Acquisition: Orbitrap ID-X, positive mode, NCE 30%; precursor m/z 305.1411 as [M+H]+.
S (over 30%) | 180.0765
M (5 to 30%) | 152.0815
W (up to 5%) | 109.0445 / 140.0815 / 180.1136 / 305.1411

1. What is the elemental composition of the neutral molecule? C15H17FN4O2
2. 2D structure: Fc1ccc(CNC(=O)Cn2c(N)nc(C)c(C)c2=O)cc1
